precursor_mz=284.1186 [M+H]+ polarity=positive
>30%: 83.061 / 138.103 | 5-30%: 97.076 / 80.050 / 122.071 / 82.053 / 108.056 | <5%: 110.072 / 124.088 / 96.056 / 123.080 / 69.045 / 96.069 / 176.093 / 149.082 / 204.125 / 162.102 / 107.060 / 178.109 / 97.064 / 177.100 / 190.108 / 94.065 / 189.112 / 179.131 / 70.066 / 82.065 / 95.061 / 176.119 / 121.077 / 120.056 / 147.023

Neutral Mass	283.1103
Candidate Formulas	C11H23ClNO3P (+3.2 ppm), C11H17N5O2S (+3.6 ppm), C8H21N5O2S2 (-8.3 ppm); 22 CHNOPSFCl formulas within 10 ppm
Formula	C11H17N5O2S
Fragments	138.103 C7H12N3+; 124.088 C6H10N3+; 122.071 C6H8N3+; 96.056 C4H6N3+; 83.061 C4H7N2+; 82.053 C4H6N2+; 69.045 C3H5N2+
Groups	sulfonamide; imidazole; pyrazole
Smiles	CC(C)c1nn(C)cc1NS(=O)(=O)c1cn(C)cn1
Instrument	Bruker timsTOF Pro 2
Collision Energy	40 eV
Ccs	165.7
